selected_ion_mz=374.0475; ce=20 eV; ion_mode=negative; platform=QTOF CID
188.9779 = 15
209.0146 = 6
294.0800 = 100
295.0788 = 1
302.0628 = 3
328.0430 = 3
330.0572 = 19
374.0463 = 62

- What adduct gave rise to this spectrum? [M-H]-
- Elemental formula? C15H18ClNO6S
- Which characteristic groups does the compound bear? carboxylic acid; amide; sulfone; benzene ring; aryl chloride
- Translate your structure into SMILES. CS(=O)(=O)c1ccc(Cl)c(C(=O)N(CC(=O)O)C2CCOCC2)c1
